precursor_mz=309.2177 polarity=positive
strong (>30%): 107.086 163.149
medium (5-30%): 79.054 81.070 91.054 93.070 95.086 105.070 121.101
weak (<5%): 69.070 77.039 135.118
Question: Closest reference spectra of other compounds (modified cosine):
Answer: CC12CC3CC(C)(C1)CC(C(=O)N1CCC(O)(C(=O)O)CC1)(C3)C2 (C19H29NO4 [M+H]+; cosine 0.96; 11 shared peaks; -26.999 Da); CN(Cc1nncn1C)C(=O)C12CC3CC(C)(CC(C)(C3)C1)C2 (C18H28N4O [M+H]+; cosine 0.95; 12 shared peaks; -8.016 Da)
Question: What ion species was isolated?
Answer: [M+H]+
Question: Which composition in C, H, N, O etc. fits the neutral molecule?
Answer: C17H28N2O3
Question: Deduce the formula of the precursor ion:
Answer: C17H29N2O3+
Question: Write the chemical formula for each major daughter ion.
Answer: 163.149 C12H19+; 135.118 C10H15+; 121.101 C9H13+; 107.086 C8H11+
Question: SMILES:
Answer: COCC(NC(=O)C12CC3CC(C)(CC(C)(C3)C1)C2)C(N)=O
Question: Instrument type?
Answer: Bruker timsTOF Pro 2
Question: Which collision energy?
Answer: 60 eV
Question: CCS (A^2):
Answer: 176.3
